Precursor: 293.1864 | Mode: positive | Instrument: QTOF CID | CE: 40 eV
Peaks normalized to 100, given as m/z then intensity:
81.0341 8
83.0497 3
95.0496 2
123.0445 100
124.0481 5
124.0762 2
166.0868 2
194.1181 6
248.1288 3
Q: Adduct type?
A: [M+H]+
Q: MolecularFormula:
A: C16H24N2O3
Q: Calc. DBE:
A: 6
Q: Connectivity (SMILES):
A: CCN1CCN(C(=O)c2cc(C)oc2C)CC12CCOC2
